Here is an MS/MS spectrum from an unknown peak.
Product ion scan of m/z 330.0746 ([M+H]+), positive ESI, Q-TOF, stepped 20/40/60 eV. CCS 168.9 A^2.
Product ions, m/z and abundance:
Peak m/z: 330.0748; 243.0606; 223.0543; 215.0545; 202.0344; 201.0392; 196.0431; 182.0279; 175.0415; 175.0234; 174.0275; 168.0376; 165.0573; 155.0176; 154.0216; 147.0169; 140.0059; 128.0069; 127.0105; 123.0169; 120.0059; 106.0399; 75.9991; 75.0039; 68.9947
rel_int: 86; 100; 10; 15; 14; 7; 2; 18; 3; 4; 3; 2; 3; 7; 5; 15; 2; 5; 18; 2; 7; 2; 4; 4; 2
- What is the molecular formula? C11H10F3N7S
- Connectivity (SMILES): CCn1c(C)nnc1Sc1cc(C(F)(F)F)nc2ncnn12
